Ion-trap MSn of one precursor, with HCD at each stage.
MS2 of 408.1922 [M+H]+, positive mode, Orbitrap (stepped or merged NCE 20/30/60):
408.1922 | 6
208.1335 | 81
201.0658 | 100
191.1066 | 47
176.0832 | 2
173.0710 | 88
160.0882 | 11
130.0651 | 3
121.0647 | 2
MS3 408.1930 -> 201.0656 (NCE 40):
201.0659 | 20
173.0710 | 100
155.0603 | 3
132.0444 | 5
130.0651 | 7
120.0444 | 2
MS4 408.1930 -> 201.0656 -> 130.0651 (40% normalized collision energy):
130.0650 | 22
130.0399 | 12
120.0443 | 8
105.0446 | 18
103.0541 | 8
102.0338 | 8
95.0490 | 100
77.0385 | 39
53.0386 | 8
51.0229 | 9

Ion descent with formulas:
C23H26N3O4+ -(C12H17NO2)-> C11H9N2O2+ -(C2HNO2)-> C9H8N+
formula: C23H25N3O4
smiles: COc1ccc(C2CCCN2C(=O)CCc2nc(=O)c3ccccc3[nH]2)cc1OC
